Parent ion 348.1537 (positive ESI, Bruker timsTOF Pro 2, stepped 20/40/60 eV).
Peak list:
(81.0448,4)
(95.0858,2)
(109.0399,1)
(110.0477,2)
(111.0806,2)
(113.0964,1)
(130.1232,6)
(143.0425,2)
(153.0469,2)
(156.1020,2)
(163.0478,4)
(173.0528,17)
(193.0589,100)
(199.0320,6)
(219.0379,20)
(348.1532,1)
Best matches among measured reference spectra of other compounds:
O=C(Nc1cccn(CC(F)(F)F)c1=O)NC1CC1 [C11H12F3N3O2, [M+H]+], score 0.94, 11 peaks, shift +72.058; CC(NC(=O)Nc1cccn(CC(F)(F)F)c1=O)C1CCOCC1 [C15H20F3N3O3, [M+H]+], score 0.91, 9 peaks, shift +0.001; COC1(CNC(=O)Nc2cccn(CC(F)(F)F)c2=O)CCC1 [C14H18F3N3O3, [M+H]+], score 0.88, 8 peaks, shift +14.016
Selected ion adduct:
[M+H]+
Possible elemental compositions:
C15H20F3N3O3 (+2.2 ppm), C12H22ClN7O3 (-2.4 ppm), C13H17N9O3 (+2.8 ppm), C17H27ClFNOS (-6.2 ppm), C14H22FN3O6 (-8.2 ppm); 62 CHNOPSFCl formulas within 10 ppm
Candidate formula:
C15H20F3N3O3
Fragment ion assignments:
219.0379 C8H6F3N2O2+, 193.0589 C7H8F3N2O+, 163.0478 C6H6F3N2+, 130.1232 C7H16NO+, 81.0448 C4H5N2+
Functional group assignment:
urea; pyridine; trifluoromethyl
Suggested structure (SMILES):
C1CCCOC1CCNC(=O)Nc1cccn(CC(F)(F)F)c1=O
